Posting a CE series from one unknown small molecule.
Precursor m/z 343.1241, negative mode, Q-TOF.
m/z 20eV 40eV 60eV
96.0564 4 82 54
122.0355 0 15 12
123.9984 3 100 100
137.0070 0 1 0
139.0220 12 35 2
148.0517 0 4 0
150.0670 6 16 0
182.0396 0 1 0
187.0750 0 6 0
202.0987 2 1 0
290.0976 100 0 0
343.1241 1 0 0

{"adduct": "[M-H]-", "formula": "C17H20N4O2S", "smiles": "COc1ccc(SC(C)C(=O)Nc2cc(C)nn2CCC#N)cc1", "name": "N-[1-(2-cyanoethyl)-3-methyl-1H-pyrazol-5-yl]-2-[(4-methoxyphenyl)sulfanyl]propanamide"}
